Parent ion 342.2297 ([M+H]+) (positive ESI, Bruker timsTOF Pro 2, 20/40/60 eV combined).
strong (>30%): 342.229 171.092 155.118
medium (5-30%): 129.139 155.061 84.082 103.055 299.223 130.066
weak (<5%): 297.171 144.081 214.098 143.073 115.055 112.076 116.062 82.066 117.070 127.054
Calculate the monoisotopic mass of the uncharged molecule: 341.2216
Calculated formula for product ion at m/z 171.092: C11H11N2+
What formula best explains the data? C19H27N5O
Predicted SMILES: CN(C)CC1CCN(C(=O)NCc2cccc(-c3cnn(C)c3)c2)C1
What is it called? 3-[(dimethylamino)methyl]-N-{[3-(1-methyl-1H-pyrazol-4-yl)phenyl]methyl}pyrrolidine-1-carboxamide
